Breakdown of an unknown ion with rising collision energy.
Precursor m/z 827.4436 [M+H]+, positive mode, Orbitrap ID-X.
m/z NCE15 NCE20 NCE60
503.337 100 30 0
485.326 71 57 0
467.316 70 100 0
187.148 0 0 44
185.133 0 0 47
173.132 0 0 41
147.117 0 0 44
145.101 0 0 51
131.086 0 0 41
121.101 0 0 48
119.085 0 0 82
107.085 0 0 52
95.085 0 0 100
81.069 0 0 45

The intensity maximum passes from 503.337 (C30H47O6+) at low energy to 95.085 (C7H11+) at high energy.
1. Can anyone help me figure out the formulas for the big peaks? 503.337 C30H47O6+; 485.326 C30H45O5+; 467.316 C30H43O4+; 187.148 C14H19+; 185.133 C14H17+; 173.132 C13H17+; 147.117 C11H15+; 145.101 C11H13+
2. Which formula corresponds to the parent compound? C42H66O16
3. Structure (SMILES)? CC1(C)CCC2(C(=O)OC3OC(COC4OC(CO)C(O)C(O)C4O)C(O)C(O)C3O)CCC3(C)C(=CCC4C5(C)CCC(O)C(C)(C(=O)O)C5CCC43C)C2C1O
4. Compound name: 6-O-Hexopyranosyl-1-O-(3,19,23-trihydroxy-23,28-dioxoolean-12-en-28-yl)hexopyranose
